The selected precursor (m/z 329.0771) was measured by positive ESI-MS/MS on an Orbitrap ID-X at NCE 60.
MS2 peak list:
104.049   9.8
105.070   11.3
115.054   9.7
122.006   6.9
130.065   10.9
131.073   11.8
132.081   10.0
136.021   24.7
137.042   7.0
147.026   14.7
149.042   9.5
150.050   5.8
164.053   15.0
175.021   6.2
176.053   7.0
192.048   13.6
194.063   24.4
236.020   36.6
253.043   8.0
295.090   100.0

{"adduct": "[M+H]+", "formula": "C17H16N2OS2", "smiles": "c12nc(S)n(-c3ccccc3)c(=O)c1c1c(s2)CCC(C)C1"}
